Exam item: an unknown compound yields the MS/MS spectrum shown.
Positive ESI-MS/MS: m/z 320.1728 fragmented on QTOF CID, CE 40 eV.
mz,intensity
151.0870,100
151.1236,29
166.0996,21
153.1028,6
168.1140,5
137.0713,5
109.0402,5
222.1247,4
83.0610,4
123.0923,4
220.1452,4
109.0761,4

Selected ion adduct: [M+H]+. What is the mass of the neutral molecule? 319.1644. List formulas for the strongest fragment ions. 168.1140 C8H14N3O+; 166.0996 C8H12N3O+; 153.1028 C8H13N2O+; 151.0870 C8H11N2O+; 137.0713 C7H9N2O+. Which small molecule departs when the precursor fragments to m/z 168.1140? C7H8N2O2. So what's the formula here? C15H21N5O3. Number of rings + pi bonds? 8. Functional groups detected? amide; pyrazole. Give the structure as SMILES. CC(C)c1cc(C(=O)NC2COCC2Oc2cn[nH]c2)n(C)n1. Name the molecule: 1-methyl-3-(propan-2-yl)-N-[(3S,4S)-4-(1H-pyrazol-4-yloxy)oxolan-3-yl]-1H-pyrazole-5-carboxamide.
